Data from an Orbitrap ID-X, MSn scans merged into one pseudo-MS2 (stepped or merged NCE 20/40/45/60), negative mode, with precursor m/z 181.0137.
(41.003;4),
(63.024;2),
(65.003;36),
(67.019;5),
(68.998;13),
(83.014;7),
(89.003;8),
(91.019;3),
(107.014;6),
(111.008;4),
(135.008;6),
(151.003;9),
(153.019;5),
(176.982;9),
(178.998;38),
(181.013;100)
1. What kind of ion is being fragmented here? [M-H]-
2. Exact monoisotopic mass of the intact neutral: 182.0215
3. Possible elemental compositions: C6H8F2O2S (-1.8 ppm), C8H6O5 (-3.0 ppm), C9H7FOS (+4.5 ppm)
4. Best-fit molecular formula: C8H6O5
5. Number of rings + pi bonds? 6
6. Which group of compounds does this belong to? Benzenoids > Phenols
7. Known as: 2,4,6-Trihydroxyisophthalaldehyde
8. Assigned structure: c1(C=O)c(O)cc(O)c(C=O)c1O
9. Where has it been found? Eucalyptus globulus, Bruguiera sexangula, Bruguiera exaristata
